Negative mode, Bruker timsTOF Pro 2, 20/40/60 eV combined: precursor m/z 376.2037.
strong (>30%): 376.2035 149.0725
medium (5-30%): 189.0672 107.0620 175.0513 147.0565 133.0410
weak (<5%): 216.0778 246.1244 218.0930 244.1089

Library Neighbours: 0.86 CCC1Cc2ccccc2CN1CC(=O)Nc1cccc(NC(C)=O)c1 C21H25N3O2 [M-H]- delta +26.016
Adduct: [M-H]-
Candidate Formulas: C10H26F3N9O3 (-0.2 ppm), C23H27N3O2 (+1.7 ppm), C15H28F5N3O2 (+2.1 ppm), C20H31ClF3N (+3.4 ppm), C11H24F5N9 (+9.3 ppm); 44 CHNOPSFCl formulas within 10 ppm
Formula: C23H27N3O2
Precursor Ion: C23H26N3O2-
Fragments: 189.0672 C10H9N2O2-; 149.0725 C8H9N2O-; 107.0620 C6H7N2-
Smiles: CC(=O)Nc1cccc(NC(=O)CN(C2CC2)C2CCCc3ccccc32)c1
Name: 2-[cyclopropyl(1,2,3,4-tetrahydronaphthalen-1-yl)amino]-N-(3-acetamidophenyl)acetamide
